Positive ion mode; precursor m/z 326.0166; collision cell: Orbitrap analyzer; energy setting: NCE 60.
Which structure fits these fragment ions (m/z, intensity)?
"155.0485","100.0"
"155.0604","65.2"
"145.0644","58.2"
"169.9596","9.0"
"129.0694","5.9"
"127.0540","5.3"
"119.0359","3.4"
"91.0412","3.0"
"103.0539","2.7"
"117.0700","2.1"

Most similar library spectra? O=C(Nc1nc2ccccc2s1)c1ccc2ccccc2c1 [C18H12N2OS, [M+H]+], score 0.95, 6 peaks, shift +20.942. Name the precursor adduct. [M+H]+. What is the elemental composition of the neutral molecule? C17H12BrNO. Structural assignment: O=C(Nc1ccccc1Br)c1cccc2ccccc12. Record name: N-(2-bromophenyl)naphthalene-1-carboxamide.
